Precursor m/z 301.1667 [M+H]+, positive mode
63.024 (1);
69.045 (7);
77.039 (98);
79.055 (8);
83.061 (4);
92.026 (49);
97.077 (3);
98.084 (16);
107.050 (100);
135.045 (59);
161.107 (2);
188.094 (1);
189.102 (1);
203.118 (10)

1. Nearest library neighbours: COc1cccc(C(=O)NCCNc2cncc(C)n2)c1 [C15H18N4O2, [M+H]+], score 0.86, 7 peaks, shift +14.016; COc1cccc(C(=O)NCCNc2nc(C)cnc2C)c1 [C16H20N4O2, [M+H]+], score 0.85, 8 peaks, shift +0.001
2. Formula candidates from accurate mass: C11H23F3N4S (-0.4 ppm), C16H20N4O2 (+2.7 ppm), C8H24N6O4S (+4.8 ppm), C15H24O6 (+7.1 ppm), C13H24N4O2S (-8.6 ppm); 25 CHNOPSFCl formulas within 10 ppm
3. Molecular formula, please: C16H20N4O2
4. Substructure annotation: amide, methoxy, tertiary amine, benzene ring, piperazine, imidazole
5. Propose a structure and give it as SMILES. COc1cccc(C(=O)N2CCN(C)C(c3ncc[nH]3)C2)c1
6. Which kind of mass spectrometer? Bruker timsTOF Pro 2
7. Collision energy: 60 eV
8. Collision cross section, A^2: 170.4
